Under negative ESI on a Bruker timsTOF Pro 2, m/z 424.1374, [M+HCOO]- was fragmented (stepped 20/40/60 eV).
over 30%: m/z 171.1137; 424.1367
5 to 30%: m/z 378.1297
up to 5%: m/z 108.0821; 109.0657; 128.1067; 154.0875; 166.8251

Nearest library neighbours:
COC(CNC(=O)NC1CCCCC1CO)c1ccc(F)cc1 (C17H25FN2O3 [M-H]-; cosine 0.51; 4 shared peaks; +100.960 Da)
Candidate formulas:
C18H25N3O2S2 (+1.0 ppm), C23H19F2NO2 (+2.1 ppm), C22H21NO5 (-7.3 ppm), C16H24F3N3S2 (+7.4 ppm), C14H29Cl2F2N3S (-9.3 ppm); 107 CHNOPSFCl formulas within 10 ppm
Determine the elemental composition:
C18H25N3O2S2
Which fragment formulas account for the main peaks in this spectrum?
378.1297 C18H24N3O2S2-; 171.1137 C8H15N2O2-; 109.0657 C7H9O-
Identify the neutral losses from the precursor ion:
CH2O2 (formic acid from the adduct) to 378.1297
Functional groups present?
alcohol; urea; thiophene; thiazole
Top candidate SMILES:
Cc1nc(-c2ccc(CCNC(=O)NC3CCCCC3CO)s2)cs1
Compound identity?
1-[2-(hydroxymethyl)cyclohexyl]-3-{2-[5-(2-methyl-1,3-thiazol-4-yl)thiophen-2-yl]ethyl}urea
